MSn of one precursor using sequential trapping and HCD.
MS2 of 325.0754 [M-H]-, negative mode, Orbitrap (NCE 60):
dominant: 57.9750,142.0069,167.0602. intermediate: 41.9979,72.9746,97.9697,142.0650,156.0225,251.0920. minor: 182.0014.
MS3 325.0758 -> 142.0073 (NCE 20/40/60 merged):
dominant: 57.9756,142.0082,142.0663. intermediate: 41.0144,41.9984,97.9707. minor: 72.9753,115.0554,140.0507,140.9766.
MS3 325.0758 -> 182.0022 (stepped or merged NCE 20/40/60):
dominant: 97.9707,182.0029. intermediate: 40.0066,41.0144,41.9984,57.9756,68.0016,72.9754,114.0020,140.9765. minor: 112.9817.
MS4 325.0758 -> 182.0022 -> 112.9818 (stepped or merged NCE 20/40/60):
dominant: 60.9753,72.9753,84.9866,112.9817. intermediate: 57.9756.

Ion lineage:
C16H13N4O2S- -(C12H9NO)-> C4H4N3OS-
C16H13N4O2S- -(C10H9N)-> C6H4N3O2S- -(C3H3NO)-> C3HN2OS-
1. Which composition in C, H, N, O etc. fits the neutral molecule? C16H14N4O2S
2. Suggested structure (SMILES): O=c1nc(SCC(=O)Nc2ccc3ccccc3c2)[nH]nc1C
